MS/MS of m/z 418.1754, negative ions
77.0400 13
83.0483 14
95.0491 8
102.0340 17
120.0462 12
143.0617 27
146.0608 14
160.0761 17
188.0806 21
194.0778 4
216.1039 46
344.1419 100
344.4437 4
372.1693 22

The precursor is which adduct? [M+HCOO]-. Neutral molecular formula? C23H23N3O2. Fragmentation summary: 344.1419 C21H18N3O2-, 160.0761 C10H10NO-, 146.0608 C9H8NO-, 143.0617 C9H7N2-, 102.0340 C7H4N-. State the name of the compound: 1-benzoyl-N-[1-(4-cyanophenyl)cyclobutyl]pyrrolidine-3-carboxamide. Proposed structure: N#Cc1ccc(C2(NC(=O)C3CCN(C(=O)c4ccccc4)C3)CCC2)cc1. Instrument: Bruker timsTOF Pro 2. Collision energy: 20/40/60 eV combined. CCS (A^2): 202.2.
